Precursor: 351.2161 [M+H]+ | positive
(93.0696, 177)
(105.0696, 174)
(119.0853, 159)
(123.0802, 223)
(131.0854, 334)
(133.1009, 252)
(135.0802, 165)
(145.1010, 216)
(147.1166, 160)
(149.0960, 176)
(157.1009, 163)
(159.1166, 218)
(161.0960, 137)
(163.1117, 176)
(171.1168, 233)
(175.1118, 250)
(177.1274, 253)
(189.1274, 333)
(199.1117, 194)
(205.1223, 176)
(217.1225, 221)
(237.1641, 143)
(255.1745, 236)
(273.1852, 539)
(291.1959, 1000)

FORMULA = C20H30O5
FRAGMENTS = 291.1959 C18H27O3+; 273.1852 C18H25O2+; 255.1745 C18H23O+; 189.1274 C13H17O+; 177.1274 C12H17O+; 175.1118 C12H15O+; 133.1009 C10H13+; 131.0854 C10H11+
NEUTRAL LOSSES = C2H4O2 (acetic acid) to 291.1959
CLASS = Fatty acids and conjugates
SMILES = C(CCC1=C(CC=CCC)C(=O)CC1)CC(CCC(=O)O)OC(C)=O
INSTRUMENT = Orbitrap ID-X
COLLISION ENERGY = NCE 30%
